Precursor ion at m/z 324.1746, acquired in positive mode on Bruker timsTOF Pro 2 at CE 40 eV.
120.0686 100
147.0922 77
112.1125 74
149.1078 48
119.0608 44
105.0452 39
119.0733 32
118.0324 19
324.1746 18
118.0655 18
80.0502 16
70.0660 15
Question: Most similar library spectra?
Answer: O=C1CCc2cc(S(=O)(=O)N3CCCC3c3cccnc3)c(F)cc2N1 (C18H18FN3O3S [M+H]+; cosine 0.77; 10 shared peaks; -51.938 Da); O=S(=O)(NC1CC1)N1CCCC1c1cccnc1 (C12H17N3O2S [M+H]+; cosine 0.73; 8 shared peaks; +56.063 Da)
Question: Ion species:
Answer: [M+H]+
Question: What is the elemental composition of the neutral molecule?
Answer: C16H25N3O2S
Question: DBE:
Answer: 6
Question: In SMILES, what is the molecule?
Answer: CCC1CCN(S(=O)(=O)N2CCCC2c2cccnc2)CC1
